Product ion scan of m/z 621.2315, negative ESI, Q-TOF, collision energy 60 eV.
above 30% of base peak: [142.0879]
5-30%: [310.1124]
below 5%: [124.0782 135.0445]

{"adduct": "[2M-H]-", "formula": "C15H21NO4S", "smiles": "Cc1cccc(CS(=O)(=O)NC2CCC(C(=O)O)CC2)c1", "name": "4-[(3-methylphenyl)methanesulfonamido]cyclohexane-1-carboxylic acid"}
